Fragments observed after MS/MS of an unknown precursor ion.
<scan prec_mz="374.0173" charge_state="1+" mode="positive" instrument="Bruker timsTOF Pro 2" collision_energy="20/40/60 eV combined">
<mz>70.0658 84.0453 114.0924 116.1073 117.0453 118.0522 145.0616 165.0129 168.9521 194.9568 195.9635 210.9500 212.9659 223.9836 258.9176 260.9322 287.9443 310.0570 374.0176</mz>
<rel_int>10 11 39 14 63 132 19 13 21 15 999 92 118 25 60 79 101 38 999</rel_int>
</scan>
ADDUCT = [M+H]+
PRECURSOR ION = C13H17BrN3O3S+
FRAGMENTS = 287.9443 C8H7BrN3O2S+, 195.9635 C7H5BrN2+, 118.0522 C7H6N2+
FORMULA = C13H16BrN3O3S
RDBE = 7
SMILES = Brc1cnc2[nH]cc(S(=O)(=O)N3CC(C)(OCC)C3)c2c1
